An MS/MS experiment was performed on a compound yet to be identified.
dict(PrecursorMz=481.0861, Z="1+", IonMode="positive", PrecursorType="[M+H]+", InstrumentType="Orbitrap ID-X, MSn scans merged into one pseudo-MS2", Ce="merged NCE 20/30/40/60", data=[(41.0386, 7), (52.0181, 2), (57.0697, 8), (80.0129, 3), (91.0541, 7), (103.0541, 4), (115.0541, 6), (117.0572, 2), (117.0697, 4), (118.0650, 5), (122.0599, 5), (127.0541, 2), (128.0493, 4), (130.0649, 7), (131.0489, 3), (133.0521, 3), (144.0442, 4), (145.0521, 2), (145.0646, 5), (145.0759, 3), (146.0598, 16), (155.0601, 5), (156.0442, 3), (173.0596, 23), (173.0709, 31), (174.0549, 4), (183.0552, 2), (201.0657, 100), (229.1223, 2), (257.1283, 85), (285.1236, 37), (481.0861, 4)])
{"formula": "C23H21BrN4O3", "groups": "benzene ring; aryl bromide", "smiles": "CCCCOc1ccc(-c2ccc(=O)n(Cc3nc(-c4ccccc4Br)no3)n2)cc1", "name": "2-{[3-(2-BROMOPHENYL)-1,2,4-OXADIAZOL-5-YL]METHYL}-6-(4-BUTOXYPHENYL)-2,3-DIHYDROPYRIDAZIN-3-ONE"}
